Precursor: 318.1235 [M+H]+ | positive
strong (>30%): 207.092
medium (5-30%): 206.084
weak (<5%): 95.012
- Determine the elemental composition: C19H15N3O2
- Major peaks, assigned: 207.092 C14H11N2+; 206.084 C14H10N2+; 95.012 C5H3O2+
- Which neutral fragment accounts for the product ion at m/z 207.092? C5H5NO2
- Proposed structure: O=C(NC(c1ccccc1)c1nc2ccccc2[nH]1)c1ccco1
- Instrument: Orbitrap ID-X
- Energy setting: 60% (normalized)
